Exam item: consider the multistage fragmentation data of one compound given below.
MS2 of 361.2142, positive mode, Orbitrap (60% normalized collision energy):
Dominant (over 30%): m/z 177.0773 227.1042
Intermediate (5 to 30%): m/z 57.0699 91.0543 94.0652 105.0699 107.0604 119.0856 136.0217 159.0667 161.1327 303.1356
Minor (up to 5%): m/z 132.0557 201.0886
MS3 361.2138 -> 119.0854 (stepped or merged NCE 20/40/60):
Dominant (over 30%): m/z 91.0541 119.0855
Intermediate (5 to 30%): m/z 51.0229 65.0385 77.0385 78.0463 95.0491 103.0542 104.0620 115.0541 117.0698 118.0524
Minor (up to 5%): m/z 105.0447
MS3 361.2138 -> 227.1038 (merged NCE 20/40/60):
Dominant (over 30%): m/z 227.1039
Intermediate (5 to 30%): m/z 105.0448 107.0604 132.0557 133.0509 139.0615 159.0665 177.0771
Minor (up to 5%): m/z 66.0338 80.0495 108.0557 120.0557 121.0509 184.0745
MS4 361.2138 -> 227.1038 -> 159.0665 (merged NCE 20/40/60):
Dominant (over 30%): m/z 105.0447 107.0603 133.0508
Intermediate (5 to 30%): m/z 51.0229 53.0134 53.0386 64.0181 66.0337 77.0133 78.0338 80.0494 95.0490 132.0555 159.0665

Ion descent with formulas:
C21H25N6+ -(C12H14N6)-> C9H11+
C21H25N6+ -(C10H14)-> C11H11N6+
ADDUCT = [M+H]+
FORMULA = C21H24N6
NAME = 2-{1-[4-(2-methylpropyl)phenyl]ethyl}-7-(1-methyl-1H-pyrazol-5-yl)[1,2,4]triazolo[1,5-a]pyrimidine
SMILES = CC(C)Cc1ccc(C(C)c2nc3nccc(-c4ccnn4C)n3n2)cc1
